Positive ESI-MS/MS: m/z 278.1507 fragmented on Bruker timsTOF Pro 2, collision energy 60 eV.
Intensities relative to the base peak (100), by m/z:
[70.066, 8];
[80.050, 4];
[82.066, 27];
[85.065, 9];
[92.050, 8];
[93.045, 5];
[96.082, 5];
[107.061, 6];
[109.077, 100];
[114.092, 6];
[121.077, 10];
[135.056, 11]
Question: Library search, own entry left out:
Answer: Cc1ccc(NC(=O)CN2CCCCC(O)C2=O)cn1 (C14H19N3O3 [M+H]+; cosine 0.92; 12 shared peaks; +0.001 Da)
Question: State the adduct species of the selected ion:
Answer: [M+H]+
Question: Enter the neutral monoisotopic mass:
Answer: 277.1426
Question: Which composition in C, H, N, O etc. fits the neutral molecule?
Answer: C14H19N3O3
Question: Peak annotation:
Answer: 135.056 C7H7N2O+, 121.077 C7H9N2+, 109.077 C6H9N2+, 107.061 C6H7N2+, 92.050 C6H6N+, 85.065 C5H9O+, 82.066 C5H8N+, 70.066 C4H8N+
Question: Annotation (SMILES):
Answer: Cc1ncccc1NC(=O)CN1CCCCC(O)C1=O
